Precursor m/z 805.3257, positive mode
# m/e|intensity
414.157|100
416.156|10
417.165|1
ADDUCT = [2M+Na]+
FORMULA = C18H25N5O3S
INSTRUMENT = Bruker timsTOF Pro 2
COLLISION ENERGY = 20/40/60 eV combined
CCS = 277.9
